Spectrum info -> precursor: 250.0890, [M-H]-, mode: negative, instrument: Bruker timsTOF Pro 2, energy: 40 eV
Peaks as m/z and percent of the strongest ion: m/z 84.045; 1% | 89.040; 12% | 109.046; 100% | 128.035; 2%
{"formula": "C13H14FNO3", "smiles": "O=C(O)C1CC1C(=O)NCCc1cccc(F)c1"}
